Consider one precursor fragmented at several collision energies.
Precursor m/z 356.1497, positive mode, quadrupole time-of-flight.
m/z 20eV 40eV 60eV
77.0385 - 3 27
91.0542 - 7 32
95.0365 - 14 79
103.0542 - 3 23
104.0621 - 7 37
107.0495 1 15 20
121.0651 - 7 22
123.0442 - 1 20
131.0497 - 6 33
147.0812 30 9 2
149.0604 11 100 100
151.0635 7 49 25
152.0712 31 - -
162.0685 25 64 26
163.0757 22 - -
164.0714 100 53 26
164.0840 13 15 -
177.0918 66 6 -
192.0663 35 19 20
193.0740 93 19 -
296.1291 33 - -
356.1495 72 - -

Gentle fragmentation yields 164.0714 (C9H10NO2+) as the main ion, while stronger fragmentation makes 149.0604 (C9H9O2+) the main ion.
1. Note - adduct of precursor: [M+H]+
2. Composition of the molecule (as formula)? C20H21NO5
3. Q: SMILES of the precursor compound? CC=Cc1ccc(OCC(=O)Nc2ccc3c(c2)OCCO3)c(OC)c1
4. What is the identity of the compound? N-(2,3-dihydro-1,4-benzodioxin-6-yl)-2-[2-methoxy-4-(prop-1-en-1-yl)phenoxy]acetamide
